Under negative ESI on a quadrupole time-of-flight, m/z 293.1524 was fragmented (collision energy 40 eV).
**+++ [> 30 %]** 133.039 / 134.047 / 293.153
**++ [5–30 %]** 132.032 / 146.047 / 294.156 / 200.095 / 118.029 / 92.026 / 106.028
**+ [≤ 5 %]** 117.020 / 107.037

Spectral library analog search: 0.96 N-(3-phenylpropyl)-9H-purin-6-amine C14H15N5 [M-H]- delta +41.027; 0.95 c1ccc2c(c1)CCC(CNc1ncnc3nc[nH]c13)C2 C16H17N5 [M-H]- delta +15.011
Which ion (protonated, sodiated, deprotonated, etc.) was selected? [M-H]-
Candidate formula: C16H18N6
What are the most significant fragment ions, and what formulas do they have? 200.095 C10H10N5-; 146.047 C6H4N5-; 134.047 C5H4N5-; 133.039 C5H3N5-; 132.032 C5H2N5-
Do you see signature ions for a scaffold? 134.047 = deprotonated adenine
Best-matching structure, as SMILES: c1ccc(N2CCC(CNc3ncnc4nc[nH]c34)C2)cc1
